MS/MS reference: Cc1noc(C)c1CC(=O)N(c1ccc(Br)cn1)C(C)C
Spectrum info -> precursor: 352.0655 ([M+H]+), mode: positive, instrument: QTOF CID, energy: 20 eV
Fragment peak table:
            peak_mz  Relative intensity                 ion
             96.045                   4             C5H6NO+
            110.061                  25             C6H8NO+
            137.072                  37            C7H9N2O+
            138.056                  38            C7H8NO2+
            172.972                  16           C5H6BrN2+
            179.118                  14          C10H15N2O+
            215.019                  67          C8H12BrN2+
            250.982                   6
            264.997                   5
            292.993                  17       C12H10BrN2O2+
            309.047                  15
            310.019                  31       C12H13BrN3O2+
            352.066                 100       C15H19BrN3O2+
Ion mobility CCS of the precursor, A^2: 177.3
